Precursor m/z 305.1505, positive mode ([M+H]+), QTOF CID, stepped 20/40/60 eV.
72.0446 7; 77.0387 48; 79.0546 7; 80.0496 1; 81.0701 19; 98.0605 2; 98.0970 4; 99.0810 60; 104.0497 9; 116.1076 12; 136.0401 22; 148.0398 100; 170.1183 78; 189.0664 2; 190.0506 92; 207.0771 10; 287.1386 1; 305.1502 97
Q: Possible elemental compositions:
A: C16H20N2O4 (+3.0 ppm), C11H20F4N2O3 (+7.3 ppm), C13H21F5O2 (-9.7 ppm); 30 CHNOPSFCl formulas within 10 ppm
Q: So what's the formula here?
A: C16H20N2O4
Q: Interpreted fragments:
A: 190.0506 C10H8NO3+; 170.1183 C9H16NO2+; 148.0398 C8H6NO2+; 99.0810 C6H11O+; 77.0387 C6H5+
Q: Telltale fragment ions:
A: 77.0387 = phenyl
Q: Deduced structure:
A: C1CCOC1C(C)NC(=O)CCn1c(=O)oc2ccccc21
